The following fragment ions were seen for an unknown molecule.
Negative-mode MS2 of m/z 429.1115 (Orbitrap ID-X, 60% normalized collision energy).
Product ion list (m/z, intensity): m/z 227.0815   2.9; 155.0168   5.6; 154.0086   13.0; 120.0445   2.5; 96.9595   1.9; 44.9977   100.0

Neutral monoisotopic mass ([M+HCOO]-): 429.1115 - 44.9982 = 384.1133 Da
Formula: C20H20N2O4S, -2.8 ppm, RDBE 12 (one of 80 candidates at 5 ppm).
Assigned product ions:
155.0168 C7H7O2S-, loss of C14H14N2O4
154.0086 C7H6O2S-, loss of C14H15N2O4
Substructures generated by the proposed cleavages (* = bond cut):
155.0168 *S(=O)(=O)c1ccc(C)cc1
154.0086 *S(=O)(=O)c1ccc(C)cc1
The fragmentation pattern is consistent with Cc1ccc(S(=O)(=O)N(C)c2ccc(C(=O)NCc3ccco3)cc2)cc1, formula C20H20N2O4S.
